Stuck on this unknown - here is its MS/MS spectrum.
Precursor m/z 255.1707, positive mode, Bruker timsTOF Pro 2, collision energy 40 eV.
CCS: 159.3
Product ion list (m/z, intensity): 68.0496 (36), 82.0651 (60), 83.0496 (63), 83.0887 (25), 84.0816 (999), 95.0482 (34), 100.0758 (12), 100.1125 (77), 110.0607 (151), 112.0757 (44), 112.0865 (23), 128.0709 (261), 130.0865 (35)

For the [M+H-CH3OH]+ case the neutral comes to 255.1707 + 31.0189 = 286.1896 Da.
We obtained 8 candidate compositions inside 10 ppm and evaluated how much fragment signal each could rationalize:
C14H26N2O4 +1.3 ppm, 97%
C12H23FN6O -7.3 ppm, 70%
C14H26F4O -8.2 ppm, 0%
C12H25F3N2O2 +9.9 ppm, 60%
Result: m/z 128.0709 explained (C6H10NO2+, C14H26N2O4); not explained (C12H23FN6O).
Best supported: C14H26N2O4, mass error +1.3 ppm, RDBE 3.
Taking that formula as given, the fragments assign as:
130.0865 C6H12NO2+, loss of C7H11NO
128.0709 C6H10NO2+, loss of C7H13NO
112.0757 C6H10NO+, loss of C7H13NO2
110.0607 C6H8NO+, loss of C7H15NO2
100.1125 C6H14N+, loss of C7H9NO3
84.0816 C5H10N+, loss of C8H13NO3
83.0496 C5H7O+, loss of C8H16N2O2
82.0651 C5H8N+, loss of C8H15NO3
68.0496 C4H6N+, loss of C9H17NO3
Cleavage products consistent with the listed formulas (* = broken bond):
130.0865 *N1CCC(C)(C(=O)O)C1
128.0709 *N1CCC(C)(C(=O)O)C1
100.1125 *NCC(*)(CC)CC
84.0816 *N1CCC(*)(C)C1
The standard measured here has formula C14H26N2O4 and structure CCC(CC)(CNC(=O)N1CCC(C)(C(=O)O)C1)OC.
